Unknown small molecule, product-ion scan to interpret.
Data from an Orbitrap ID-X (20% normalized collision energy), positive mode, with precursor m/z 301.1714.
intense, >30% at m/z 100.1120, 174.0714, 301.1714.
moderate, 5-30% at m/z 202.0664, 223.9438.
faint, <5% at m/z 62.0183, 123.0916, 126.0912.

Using [M+H]+, the arithmetic 301.1714 - 1.0073 gives 300.1641 Da for M.
Accurate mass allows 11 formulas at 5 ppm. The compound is C18H21FN2O (+1.1 ppm, 9 rings plus double bonds).
Fragment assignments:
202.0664 C12H9FNO+, loss of C6H13N
174.0714 C11H9FN+, loss of C7H13NO
100.1120 C6H14N+, loss of C12H8FNO
Fragment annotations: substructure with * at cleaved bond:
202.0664 *C(=O)Cc1cccn1-c1ccc(F)cc1
174.0714 *Cc1cccn1-c1ccc(F)cc1
100.1120 *N1CCCC(C)C1
Everything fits 2-[1-(4-FLUOROPHENYL)-1H-PYRROL-2-YL]-1-(3-METHYLPIPERIDIN-1-YL)ETHAN-1-ONE, C18H21FN2O, SMILES CC1CCCN(C(=O)Cc2cccn2-c2ccc(F)cc2)C1.
